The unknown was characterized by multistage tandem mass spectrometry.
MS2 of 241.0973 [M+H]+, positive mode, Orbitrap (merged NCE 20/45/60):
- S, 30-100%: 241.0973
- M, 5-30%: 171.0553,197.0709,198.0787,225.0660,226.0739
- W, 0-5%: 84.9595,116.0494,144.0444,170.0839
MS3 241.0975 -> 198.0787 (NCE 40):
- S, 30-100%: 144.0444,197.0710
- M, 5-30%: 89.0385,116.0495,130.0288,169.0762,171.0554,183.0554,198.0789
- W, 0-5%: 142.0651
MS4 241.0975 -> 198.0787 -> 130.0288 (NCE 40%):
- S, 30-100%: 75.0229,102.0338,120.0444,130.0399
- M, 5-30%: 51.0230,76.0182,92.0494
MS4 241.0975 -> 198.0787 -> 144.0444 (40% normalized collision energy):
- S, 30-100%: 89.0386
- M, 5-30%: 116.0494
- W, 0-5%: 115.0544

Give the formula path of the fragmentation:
C14H13N2O2+ -(C2H3O)-> C12H10N2O+
FORMULA: C14H12N2O2
SMILES: CC(C)c1nc2c([nH]1)C(=O)C(=O)c1ccccc1-2
